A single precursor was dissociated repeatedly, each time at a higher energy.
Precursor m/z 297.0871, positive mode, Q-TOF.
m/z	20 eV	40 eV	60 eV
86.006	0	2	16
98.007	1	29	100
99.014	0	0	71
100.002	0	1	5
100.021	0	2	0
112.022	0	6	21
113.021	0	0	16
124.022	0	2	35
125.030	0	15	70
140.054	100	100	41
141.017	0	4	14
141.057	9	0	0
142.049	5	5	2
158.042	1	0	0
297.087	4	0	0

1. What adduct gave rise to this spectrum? [M+H]+
2. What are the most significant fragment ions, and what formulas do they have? 113.021 C6H3F2+; 86.006 C3H4NS+
3. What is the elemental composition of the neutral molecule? C14H14F2N2OS
4. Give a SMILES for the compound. CCC(C)(NC(=O)c1cc(F)ccc1F)c1nccs1
